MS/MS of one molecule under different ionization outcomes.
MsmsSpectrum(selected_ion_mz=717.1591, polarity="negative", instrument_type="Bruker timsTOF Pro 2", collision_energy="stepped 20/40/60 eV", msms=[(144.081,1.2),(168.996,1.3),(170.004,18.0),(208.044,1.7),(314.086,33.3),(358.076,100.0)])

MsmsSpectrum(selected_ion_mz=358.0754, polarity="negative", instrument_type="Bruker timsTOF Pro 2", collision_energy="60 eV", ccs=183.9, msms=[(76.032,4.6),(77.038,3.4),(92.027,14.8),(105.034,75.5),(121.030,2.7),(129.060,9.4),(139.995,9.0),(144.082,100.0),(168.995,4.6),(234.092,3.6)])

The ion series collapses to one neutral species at 359.0832 from 717.1591 as [2M-H]-, 359.0827 from 358.0754 as [M-H]-.
Give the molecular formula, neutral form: C18H17NO5S
Assign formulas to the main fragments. from the [M-H]- precursor, 144.082 C10H10N-; 139.995 C6H4O2S-; 129.060 C9H7N-; 105.034 C7H5O-; 92.027 C6H4O-
Molecular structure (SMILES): COc1cc(C(=O)O)ccc1S(=O)(=O)N1CC2(CC2)c2ccccc21
